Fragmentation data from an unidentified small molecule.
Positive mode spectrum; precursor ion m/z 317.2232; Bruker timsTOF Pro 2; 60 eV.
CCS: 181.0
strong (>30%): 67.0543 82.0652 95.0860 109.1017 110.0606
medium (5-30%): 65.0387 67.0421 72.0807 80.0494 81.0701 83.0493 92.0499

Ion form [M+H]+; neutral M computed as 317.2232 - 1.0073 = 316.2159.
Taking C19H28N2O2 from the 12 candidates at 10 ppm (+2.7 ppm error, RDBE 7).
Here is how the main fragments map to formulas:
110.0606 C6H8NO+, loss of C13H21NO
109.1017 C8H13+, loss of C11H16N2O2
95.0860 C7H11+, loss of C12H18N2O2
82.0652 C5H8N+, loss of C14H21NO2
67.0543 C5H7+, loss of C14H22N2O2
Substructure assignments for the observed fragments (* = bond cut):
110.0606 *NCC(*)c1ccco1
109.1017 *CC1CC2CCC1C2
95.0860 *C1CC2CCC1C2
82.0652 *C(*)N1CCCC1
Best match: O=C(CC1CC2CCC1C2)NCC(c1ccco1)N1CCCC1 [C19H28N2O2]
